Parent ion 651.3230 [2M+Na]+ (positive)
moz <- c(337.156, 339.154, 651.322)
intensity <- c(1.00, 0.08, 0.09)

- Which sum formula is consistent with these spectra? C15H26N2O3S
- Which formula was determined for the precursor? C30H52N4NaO6S2+
- Instrument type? Bruker timsTOF Pro 2
- Which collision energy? 20 eV
- Collision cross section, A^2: 249.6
